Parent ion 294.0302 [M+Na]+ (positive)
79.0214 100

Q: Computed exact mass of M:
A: 271.0411
Q: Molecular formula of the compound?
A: C12H11ClFNO3
Q: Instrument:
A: Orbitrap ID-X
Q: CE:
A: NCE 60
